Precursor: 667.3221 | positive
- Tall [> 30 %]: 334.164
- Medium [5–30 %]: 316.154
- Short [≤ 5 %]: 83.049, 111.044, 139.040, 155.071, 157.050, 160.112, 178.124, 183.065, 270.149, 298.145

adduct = [2M+H]+
neutral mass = 333.1576
formula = C18H23NO5
fragments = 334.164 C18H24NO5+, 316.154 C18H22NO4+, 139.040 C7H7O3+
smiles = CC1(c2ccccc2)CN(C(=O)C2=CC(O)C(O)C(O)C2)CCO1
instrument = Bruker timsTOF Pro 2
collision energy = 20/40/60 eV combined
ccs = 251.8
